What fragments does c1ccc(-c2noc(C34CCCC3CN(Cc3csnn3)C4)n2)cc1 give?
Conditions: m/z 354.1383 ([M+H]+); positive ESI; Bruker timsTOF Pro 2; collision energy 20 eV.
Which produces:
ion at 354.1392, 100 C18H20N5OS+
ion at 208.0835, 29
ion at 236.0857, 17
ion at 180.0845, 10
ion at 268.1451, 7 C16H18N3O+
ion at 110.0971, 6 C7H12N+
ion at 256.1451, 6 C15H18N3O+
ion at 326.1329, 5
ion at 70.9957, 2
ion at 109.0655, 2
